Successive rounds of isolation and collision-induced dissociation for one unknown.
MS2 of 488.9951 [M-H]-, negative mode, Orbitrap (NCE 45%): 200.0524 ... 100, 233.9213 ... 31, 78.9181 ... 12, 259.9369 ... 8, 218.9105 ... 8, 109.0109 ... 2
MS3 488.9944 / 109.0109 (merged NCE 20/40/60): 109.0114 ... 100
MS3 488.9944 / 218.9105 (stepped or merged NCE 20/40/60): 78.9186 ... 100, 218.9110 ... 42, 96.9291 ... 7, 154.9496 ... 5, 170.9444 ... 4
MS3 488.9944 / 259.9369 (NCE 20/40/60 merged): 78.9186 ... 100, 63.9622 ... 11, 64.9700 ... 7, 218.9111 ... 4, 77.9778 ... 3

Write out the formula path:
C21H18BrN2O3S2-, minus C15H13BrN2O3S gives C6H5S-
C21H18BrN2O3S2-, minus C15H14N2OS gives C6H4BrO2S-
Formula: C21H19BrN2O3S2
Smiles: CC(NS(=O)(=O)c1ccc(Br)cc1)C(=O)Nc1ccccc1Sc1ccccc1
